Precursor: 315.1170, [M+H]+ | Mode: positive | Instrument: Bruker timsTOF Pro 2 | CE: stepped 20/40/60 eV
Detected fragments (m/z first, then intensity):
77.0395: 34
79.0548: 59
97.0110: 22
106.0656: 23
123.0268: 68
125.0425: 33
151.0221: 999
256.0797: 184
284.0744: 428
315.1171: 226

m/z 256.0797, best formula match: C15H14NOS+. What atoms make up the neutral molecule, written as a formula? C17H18N2O2S. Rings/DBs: 10. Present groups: amide, benzene ring, thiophene. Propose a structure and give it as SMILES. CNC(=O)Cc1ccc(NC(=O)c2cc3c(s2)CCC3)cc1.
